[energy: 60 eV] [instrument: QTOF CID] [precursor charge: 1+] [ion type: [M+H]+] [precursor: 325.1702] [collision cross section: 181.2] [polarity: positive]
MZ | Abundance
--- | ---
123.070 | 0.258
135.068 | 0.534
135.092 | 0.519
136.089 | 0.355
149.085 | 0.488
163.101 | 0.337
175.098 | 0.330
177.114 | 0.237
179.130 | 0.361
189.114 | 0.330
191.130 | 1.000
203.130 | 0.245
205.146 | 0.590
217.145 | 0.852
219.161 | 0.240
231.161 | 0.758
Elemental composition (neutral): C15H24N4O2S. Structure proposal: CC1CCCN(c2cc(N3CCS(=O)(=O)C(C)C3)ncn2)C1.
